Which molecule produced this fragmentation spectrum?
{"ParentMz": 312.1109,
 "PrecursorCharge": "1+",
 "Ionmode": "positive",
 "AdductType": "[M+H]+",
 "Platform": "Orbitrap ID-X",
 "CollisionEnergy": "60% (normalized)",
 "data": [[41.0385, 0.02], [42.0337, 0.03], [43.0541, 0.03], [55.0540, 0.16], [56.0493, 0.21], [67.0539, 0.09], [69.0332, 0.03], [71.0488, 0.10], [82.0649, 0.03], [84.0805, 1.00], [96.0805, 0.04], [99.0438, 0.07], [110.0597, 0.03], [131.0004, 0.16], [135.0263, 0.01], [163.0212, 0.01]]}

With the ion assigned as [M+H]+, the free molecule has mass 312.1109 - 1.0073 = 311.1036.
Mass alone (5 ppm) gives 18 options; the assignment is C14H18ClN3O3, error -0.1 ppm, RDBE 7.
Explained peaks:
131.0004 C4H4ClN2O+, loss of C10H15NO2
84.0805 C5H10N+, loss of C9H9ClN2O3; tetrahydropyridinium (piperidine type)
71.0488 C4H7O+, loss of C10H12ClN3O2
56.0493 C3H6N+, loss of C11H13ClN2O3
55.0540 C4H7+, loss of C10H12ClN3O3
Structure: O=C(C1CCCO1)N1CCC(Oc2ncc(Cl)cn2)CC1 (C14H18ClN3O3).
Can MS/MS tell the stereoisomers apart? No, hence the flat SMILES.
